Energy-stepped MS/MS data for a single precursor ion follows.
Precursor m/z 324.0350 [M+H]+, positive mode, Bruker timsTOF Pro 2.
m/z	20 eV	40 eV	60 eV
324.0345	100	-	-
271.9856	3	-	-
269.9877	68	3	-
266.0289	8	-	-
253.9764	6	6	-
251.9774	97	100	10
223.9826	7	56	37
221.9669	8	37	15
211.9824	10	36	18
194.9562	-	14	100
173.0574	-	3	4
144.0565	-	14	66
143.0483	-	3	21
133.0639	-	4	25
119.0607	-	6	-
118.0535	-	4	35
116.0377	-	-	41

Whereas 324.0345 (C13H15BrN3O2+) is the most intense fragment under gentle conditions, 194.9562 (C7H4BrN2+) prevails under harsh ones.
Question: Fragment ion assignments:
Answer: 269.9877 C9H9BrN3O2+, 251.9774 C9H7BrN3O+, 223.9826 C8H7BrN3+, 221.9669 C8H5BrN3+, 211.9824 C7H7BrN3+, 194.9562 C7H4BrN2+, 144.0565 C8H6N3+, 118.0535 C7H6N2+
Question: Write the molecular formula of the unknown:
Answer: C13H14BrN3O2
Question: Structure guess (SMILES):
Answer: O=C(COCC1CC1)Nc1ncc2[nH]ccc2c1Br
